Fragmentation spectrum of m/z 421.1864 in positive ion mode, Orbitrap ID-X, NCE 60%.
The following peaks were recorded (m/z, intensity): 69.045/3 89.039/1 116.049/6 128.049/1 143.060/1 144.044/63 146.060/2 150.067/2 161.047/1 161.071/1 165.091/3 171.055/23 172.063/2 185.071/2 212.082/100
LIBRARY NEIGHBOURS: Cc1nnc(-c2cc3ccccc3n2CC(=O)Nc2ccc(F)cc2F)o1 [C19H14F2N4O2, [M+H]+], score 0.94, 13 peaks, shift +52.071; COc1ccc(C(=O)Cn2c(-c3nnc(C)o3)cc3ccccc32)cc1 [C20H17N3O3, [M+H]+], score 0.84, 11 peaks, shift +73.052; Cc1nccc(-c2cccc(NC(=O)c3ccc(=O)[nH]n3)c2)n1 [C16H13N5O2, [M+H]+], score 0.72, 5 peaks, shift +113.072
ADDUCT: [M+H]+
NEUTRAL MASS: 420.1798
FORMULA: C23H24N4O4
FRAGMENTS: 212.082 C12H10N3O+, 171.055 C10H7N2O+, 144.044 C9H6NO+, 116.049 C8H6N+
SMILES: COc1ccc(CCNC(=O)Cn2c(-c3nnc(C)o3)cc3ccccc32)cc1OC
